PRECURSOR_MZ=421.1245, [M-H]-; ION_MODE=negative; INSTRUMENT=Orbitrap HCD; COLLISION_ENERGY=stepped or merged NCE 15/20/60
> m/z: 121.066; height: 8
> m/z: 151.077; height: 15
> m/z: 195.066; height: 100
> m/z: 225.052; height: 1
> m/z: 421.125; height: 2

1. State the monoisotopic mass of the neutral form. 422.1325
2. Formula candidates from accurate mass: C19H29F2O2PS2 (+0.7 ppm), C16H19F5N6S (+1.3 ppm), C19H22N2O9 (-1.8 ppm), C22H20FN4O2P (+2.3 ppm), C23H28ClFS2 (+3.0 ppm); 105 CHNOPSFCl formulas within 5 ppm
3. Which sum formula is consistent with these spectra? C19H22N2O9
4. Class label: Pyrimidine nucleosides
5. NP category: Carbohydrates; Nucleosides; Pyrimidine nucleos(t)ides
6. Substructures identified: ester, alcohol, methoxy, benzene ring, pyrimidine
7. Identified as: kipukasin E
8. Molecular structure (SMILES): COc1cc(C)c(C(=O)OC2C(O)C(CO)OC2n2ccc(=O)[nH]c2=O)c(OC)c1
9. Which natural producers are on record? Aspergillus versicolor
